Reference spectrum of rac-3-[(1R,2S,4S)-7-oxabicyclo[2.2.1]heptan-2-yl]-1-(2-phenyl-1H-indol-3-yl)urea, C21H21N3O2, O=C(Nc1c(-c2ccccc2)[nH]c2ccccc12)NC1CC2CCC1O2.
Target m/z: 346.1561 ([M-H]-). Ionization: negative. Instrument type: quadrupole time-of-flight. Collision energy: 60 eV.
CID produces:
mz <- c(77.039, 102.034, 130.053, 205.075, 206.085, 207.092, 232.087, 233.073)
intensity <- c(3.3, 53.1, 2.5, 20.1, 25.3, 100.0, 2.7, 10.6)
assignment <- c("C6H5-", NA, "C8H6N2-", "C14H9N2-", "C14H10N2-", "C14H11N2-", "C15H10N3-", "C15H9N2O-")
CCS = 198.9
